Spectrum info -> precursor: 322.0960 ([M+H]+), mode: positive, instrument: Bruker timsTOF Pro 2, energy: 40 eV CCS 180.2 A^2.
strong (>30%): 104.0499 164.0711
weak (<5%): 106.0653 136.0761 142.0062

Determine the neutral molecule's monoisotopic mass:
321.0880
What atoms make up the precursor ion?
C15H17ClN3O3+
Fragment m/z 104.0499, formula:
C7H6N+
Based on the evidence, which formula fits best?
C15H16ClN3O3
Top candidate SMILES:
c1cnccc1CC(NC(=O)c1cc(Cl)cn1C)C(=O)OC
